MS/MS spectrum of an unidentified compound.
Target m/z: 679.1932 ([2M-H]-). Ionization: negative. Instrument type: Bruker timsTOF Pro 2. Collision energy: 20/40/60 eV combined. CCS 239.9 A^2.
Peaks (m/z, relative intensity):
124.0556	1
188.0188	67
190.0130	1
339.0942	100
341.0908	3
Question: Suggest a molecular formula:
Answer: C14H17FN4O3S
Question: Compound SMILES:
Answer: O=S(=O)(NCc1nnc(C2CCOC2)[nH]1)c1cccc(F)c1C
